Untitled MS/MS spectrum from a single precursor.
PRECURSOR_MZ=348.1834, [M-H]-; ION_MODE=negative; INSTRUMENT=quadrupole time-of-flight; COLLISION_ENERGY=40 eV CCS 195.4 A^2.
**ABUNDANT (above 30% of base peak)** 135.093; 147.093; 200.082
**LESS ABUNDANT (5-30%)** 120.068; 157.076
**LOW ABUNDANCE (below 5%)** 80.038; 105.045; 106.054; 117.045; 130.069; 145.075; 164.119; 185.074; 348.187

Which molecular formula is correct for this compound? C20H23N5O. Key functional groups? amide, benzene ring, piperidine, imidazole, pyrazole. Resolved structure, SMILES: c1(CC2CCN(C(=O)c3ccc(-n4cccn4)c(C)c3)CC2)ncc[nH]1. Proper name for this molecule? 4-[(1H-imidazol-2-yl)methyl]-1-[3-methyl-4-(1H-pyrazol-1-yl)benzoyl]piperidine.
